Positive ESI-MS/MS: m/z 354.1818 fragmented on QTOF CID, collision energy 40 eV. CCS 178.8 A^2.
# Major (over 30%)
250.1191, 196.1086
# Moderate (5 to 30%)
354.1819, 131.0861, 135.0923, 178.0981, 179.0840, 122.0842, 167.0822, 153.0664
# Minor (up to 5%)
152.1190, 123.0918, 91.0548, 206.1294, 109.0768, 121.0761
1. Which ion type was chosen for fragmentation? [M+H]+
2. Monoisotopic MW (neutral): 353.1739
3. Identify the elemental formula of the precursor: C20H24N3O3+
4. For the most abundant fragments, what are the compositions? 250.1191 C12H16N3O3+; 196.1086 C9H14N3O2+; 131.0861 C10H11+
5. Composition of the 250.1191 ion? C12H16N3O3+
6. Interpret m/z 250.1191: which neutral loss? C8H8
7. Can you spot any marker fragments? 91.0548 = benzyl/tropylium
8. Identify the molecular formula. C20H23N3O3
9. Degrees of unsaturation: 11
10. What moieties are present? carboxylic acid, amide, benzene ring, pyrrolidine, imidazole
11. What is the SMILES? Cn1cncc1C1CN(C(=O)C2CC(c3ccccc3)C2)CC1C(=O)O
